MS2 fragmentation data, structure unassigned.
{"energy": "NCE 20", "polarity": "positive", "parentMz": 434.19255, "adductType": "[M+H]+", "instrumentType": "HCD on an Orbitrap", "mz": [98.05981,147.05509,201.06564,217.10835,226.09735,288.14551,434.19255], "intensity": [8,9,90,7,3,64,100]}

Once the [M+H]+ adduct is accounted for, M = 434.19255 - 1.0073 = 433.1853 Da.
Searched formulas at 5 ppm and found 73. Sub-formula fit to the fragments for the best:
C18H27F3N5O2P -0.4 ppm, 98%
C17H23F4N7O2 +0.8 ppm, 98%
C22H31N3O2S2 -1.1 ppm, 100%
C22H23N7O3 -2.2 ppm, 100%
C17H31F3NO6P +2.7 ppm, 100%
Tied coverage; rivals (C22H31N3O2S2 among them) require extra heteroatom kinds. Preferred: C22H23N7O3, -2.2 ppm, RDBE 15.
Product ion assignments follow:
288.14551 C14H18N5O2+, loss of C8H6N2O
217.10835 C11H13N4O+, loss of C11H11N3O2
201.06564 C11H9N2O2+, loss of C11H15N5O
147.05509 C8H7N2O+, loss of C14H17N5O2
98.05981 C5H8NO+, loss of C17H16N6O2
Structure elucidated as Cc1cc(C)n(-c2ccc(=O)n(CCNC(=O)CCn3cnc4ccccc4c3=O)n2)n1; its formula is C22H23N7O3.
